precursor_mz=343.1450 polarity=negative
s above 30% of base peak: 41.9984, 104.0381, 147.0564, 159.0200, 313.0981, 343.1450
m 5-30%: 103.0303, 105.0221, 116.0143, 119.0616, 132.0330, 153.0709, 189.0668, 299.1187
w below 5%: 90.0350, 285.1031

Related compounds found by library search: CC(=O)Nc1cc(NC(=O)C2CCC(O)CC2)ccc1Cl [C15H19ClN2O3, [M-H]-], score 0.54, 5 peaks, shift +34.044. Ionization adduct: [M-H]-. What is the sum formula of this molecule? C22H20N2O2. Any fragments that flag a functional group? 41.9984 = cyanate. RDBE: 14. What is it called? N-{4-[acetyl(methyl)amino]phenyl}-4-biphenylcarboxamide. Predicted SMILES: CC(=O)N(C)c1ccc(NC(=O)c2ccc(-c3ccccc3)cc2)cc1. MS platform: Orbitrap ID-X, MSn scans merged into one pseudo-MS2. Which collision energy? NCE 20/40/60 merged.
